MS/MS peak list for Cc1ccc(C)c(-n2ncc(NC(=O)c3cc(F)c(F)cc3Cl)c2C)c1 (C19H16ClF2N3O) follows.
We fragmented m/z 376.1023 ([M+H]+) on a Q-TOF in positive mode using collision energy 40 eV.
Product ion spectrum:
high | 174.9766
mid | 146.0973 158.0976 185.1080 201.1267 376.1026
low | 105.0703 186.1014
CCS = 189.4
